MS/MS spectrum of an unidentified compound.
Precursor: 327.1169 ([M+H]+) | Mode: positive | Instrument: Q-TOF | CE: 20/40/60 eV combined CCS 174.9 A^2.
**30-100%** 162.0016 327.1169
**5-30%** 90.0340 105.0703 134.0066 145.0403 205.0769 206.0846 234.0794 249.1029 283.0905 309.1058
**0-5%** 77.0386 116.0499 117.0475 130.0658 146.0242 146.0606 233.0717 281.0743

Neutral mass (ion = [M+H]+): 327.1169 - 1.0073 = 326.1096 Da.
The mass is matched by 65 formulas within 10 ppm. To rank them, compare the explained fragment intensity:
C18H18N2O2S +2.2 ppm, 100%
C13H19ClN6S +4.8 ppm, 95%
C15H19FN2O3S -1.3 ppm, 82%
C12H17F3N2O5 +2.0 ppm, 76%
m/z 309.1058 unexplained by C13H19ClN6S; explained by C18H18N2O2S as C18H17N2OS+.
We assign C18H18N2O2S, which fits the MS/MS peaks best (+2.2 ppm; RDBE = 11).
Here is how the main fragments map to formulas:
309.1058 C18H17N2OS+, loss of water (H2O)
283.0905 C16H15N2OS+, loss of C2H4O
249.1029 C16H13N2O+, loss of C2H6OS
234.0794 C15H10N2O+, loss of C3H9OS
206.0846 C14H10N2+, loss of C4H9O2S
205.0769 C14H9N2+, loss of C4H10O2S
162.0016 C8H4NOS+, loss of C10H15NO
145.0403 C8H5N2O+, loss of C10H14OS
105.0703 C8H9+, loss of C10H10N2O2S
Explained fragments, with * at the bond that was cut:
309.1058 *CCSc1nc2ccccc2c(=O)n1-c1cccc(C)c1C
283.0905 *Sc1nc2ccccc2c(=O)n1-c1cccc(C)c1C
249.1029 *c1nc2ccccc2c(=O)n1-c1cccc(C)c1C
145.0403 *c1nc2ccccc2c(=O)n1*
Solution: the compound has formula C18H18N2O2S and SMILES Cc1cccc(-n2c(SCCO)nc3ccccc3c2=O)c1C.
